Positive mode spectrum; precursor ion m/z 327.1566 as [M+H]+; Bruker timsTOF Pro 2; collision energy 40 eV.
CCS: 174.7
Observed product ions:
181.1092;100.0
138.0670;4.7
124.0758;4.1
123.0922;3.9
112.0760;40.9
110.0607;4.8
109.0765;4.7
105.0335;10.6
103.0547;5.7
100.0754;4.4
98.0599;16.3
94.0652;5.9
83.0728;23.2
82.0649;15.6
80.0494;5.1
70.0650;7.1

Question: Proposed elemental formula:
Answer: C16H18N6O2
Question: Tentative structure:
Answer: c1ccc(-c2nnc(CN3CCOC(Cn4ccnn4)C3)o2)cc1
